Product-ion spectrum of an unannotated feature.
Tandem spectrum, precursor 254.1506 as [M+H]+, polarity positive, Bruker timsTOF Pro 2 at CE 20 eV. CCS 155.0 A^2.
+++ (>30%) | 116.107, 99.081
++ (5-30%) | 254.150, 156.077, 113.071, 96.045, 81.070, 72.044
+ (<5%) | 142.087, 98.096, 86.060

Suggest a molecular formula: C12H19N3O3
Inferred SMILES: Cc1noc(C)c1NC(=O)NC(C)C1CCCO1
Which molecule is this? 3-(3,5-dimethyl-1,2-oxazol-4-yl)-1-[1-(oxolan-2-yl)ethyl]urea
